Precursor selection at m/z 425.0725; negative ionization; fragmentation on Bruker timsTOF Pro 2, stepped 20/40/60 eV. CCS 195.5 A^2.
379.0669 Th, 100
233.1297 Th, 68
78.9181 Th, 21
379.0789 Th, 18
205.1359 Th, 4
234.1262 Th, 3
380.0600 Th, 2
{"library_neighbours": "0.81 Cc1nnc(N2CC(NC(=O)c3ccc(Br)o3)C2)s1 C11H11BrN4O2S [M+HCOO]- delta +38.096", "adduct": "[M+HCOO]-", "neutral_mass": "380.0736", "formula": "C17H21BrN2O3", "fragments": "379.0669 C17H20BrN2O3-, 233.1297 C13H17N2O2-, 205.1359 C12H17N2O-, 78.9181 Br-", "neutral_losses": "CH2O2 (formic acid from the adduct) to 379.0669", "diagnostic_ions": "78.9181 = bromide", "smiles": "O=C(CNC(=O)c1ccc(Br)o1)NC12CC3CC(CC(C3)C1)C2"}
